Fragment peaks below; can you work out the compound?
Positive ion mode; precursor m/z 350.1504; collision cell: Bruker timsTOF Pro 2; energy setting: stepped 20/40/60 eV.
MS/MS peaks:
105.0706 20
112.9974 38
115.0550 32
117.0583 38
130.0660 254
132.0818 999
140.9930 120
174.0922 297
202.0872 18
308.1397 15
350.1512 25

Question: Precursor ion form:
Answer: [M+H]+
Question: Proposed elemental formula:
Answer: C20H19N3O3
Question: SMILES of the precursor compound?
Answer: COc1cccc(-c2noc(C3Cc4ccccc4CN3C(C)=O)n2)c1
